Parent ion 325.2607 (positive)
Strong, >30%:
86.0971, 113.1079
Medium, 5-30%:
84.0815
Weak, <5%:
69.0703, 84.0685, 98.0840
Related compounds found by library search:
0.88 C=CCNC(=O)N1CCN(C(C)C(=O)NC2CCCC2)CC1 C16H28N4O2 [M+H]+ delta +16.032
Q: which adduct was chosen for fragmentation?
[M+H]+
Which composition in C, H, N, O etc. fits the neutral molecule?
C17H32N4O2
Fragment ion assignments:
113.1079 C6H13N2+; 86.0971 C5H12N+; 84.0815 C5H10N+
Compound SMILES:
CC(C(=O)N1CCCC1)N1CCN(C(=O)C(N)C(C)(C)C)CC1
Compound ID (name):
(2S)-2-amino-3,3-dimethyl-1-{4-[1-oxo-1-(pyrrolidin-1-yl)propan-2-yl]piperazin-1-yl}butan-1-one
Instrument:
Bruker timsTOF Pro 2
Which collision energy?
60 eV
Collision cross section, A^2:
178.5
